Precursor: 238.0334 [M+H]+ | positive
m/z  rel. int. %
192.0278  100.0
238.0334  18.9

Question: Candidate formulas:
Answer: C5H7F4NO5 (+0.4 ppm), C9H2F3N5 (-0.4 ppm), C11H8FNO2S (+0.6 ppm), C6H11F4NS2 (-3.3 ppm), C6H9ClFN5S (+4.2 ppm); 6 CHNOPSFCl formulas within 5 ppm
Question: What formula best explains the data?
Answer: C11H8FNO2S
Question: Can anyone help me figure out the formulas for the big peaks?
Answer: 192.0278 C10H7FNS+
Question: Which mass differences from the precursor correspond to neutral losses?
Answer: CH2O2 (formic acid (or H2O + CO)) to 192.0278
Question: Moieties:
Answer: carboxylic acid; benzene ring; thiazole; aryl fluoride
Question: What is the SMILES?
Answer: O=C(O)Cc1csc(-c2ccc(F)cc2)n1
Question: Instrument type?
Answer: Orbitrap ID-X
Question: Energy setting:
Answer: NCE 20%
